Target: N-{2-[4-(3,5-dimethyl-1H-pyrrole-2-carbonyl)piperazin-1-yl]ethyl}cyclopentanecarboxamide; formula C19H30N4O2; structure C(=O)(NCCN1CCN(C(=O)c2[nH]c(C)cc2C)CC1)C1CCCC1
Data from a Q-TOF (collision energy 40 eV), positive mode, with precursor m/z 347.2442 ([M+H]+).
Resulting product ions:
strong (>30%): 140.1077 [C8H14NO+] 122.0606 [C7H8NO+]
medium (5-30%): 226.1922 [C12H24N3O+]
weak (<5%): 113.1078 [C6H13N2+] 94.0653 [C6H8N+] 87.0917 [C4H11N2+]
Collision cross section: 195.3
